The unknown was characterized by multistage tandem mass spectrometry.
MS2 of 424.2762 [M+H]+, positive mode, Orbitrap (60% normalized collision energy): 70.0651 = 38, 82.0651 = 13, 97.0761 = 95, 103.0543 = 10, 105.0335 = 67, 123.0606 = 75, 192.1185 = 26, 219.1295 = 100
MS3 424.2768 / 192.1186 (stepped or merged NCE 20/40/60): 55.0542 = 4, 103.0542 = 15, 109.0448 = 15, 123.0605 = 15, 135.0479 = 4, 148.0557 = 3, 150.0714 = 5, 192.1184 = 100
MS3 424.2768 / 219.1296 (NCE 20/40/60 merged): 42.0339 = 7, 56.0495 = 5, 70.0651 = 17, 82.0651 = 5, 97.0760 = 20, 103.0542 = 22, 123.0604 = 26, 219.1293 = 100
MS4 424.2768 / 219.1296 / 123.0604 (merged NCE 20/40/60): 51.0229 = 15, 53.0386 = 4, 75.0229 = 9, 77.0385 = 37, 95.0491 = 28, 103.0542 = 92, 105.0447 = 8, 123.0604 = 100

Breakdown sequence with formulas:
C26H35FN3O+, minus C14H20N2O gives C12H15FN+
C26H35FN3O+, minus C13H19NO gives C13H16FN2+, minus C5H8N2 gives C8H8F+
{"formula": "C26H34FN3O", "smiles": "CC(CN1CCN(CC(c2ccc(F)cc2)N2CCCC2)CC1)C(=O)c1ccccc1", "name": "3-{4-[2-(4-fluorophenyl)-2-(1-pyrrolidinyl)ethyl]-1-piperazinyl}-2-methyl-1-phenyl-1-propanone"}
